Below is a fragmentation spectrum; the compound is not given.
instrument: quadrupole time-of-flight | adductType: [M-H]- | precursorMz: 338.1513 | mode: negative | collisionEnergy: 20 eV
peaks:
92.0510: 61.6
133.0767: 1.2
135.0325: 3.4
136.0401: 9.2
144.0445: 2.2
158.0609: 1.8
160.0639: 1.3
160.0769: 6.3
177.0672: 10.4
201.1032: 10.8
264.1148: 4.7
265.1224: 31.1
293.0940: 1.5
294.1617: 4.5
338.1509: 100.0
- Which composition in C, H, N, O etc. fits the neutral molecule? C19H21N3O3
- Groups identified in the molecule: carboxylic acid, lactam, tertiary amine, benzene ring, pyridine
- Proposed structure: CCN(Cc1ncccc1C(=O)O)C1CCN(c2ccccc2)C1=O
